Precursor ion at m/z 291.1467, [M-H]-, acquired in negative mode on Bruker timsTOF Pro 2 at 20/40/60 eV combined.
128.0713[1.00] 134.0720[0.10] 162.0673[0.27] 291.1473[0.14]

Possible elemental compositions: C14H20N4O3 (+1.5 ppm), C14H28O2S2 (+3.1 ppm), C8H21N8O2P (+5.0 ppm); 14 CHNOPSFCl formulas within 10 ppm. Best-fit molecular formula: C14H20N4O3. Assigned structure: CC1CCC(C(=O)O)N1C(=O)Cc1nc(C2CC2)nn1C.
